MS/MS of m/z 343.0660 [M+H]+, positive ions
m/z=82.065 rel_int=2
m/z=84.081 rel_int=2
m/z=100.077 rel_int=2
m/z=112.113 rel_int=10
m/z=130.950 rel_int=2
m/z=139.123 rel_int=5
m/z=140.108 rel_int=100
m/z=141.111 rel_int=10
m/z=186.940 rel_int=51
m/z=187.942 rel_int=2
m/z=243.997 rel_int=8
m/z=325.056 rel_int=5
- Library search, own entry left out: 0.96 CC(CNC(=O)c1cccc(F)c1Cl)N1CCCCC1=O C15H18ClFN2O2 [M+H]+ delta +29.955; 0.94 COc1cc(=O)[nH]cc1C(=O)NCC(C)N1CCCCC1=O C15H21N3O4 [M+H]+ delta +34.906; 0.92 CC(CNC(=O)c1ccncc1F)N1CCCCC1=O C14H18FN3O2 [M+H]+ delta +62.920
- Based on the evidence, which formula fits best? C14H19BrN2O3
- What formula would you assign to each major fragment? 186.940 C6H4BrO2+; 140.108 C8H14NO+; 112.113 C7H14N+
- Assigned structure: Cc1cc(C(=O)NCC(C)N2CCCCC2=O)oc1Br
- Best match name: 5-bromo-4-methyl-N-[2-(2-oxopiperidin-1-yl)propyl]furan-2-carboxamide
- Instrument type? Bruker timsTOF Pro 2
- CE: 40 eV
- CCS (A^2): 173.4
